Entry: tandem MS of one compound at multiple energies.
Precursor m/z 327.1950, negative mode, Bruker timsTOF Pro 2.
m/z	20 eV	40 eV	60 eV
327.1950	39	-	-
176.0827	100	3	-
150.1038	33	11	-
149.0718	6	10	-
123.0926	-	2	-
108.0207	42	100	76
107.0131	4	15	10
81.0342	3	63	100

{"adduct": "[M-H]-", "fragments": "176.0827 C9H10N3O-; 150.1038 C8H12N3-; 149.0718 C8H9N2O-; 108.0207 C4H2N3O-; 107.0131 C4HN3O-", "formula": "C17H24N6O", "smiles": "CC(C1CC1)n1cc(NC(=O)Nc2cnn(C3CCCC3)c2)cn1"}
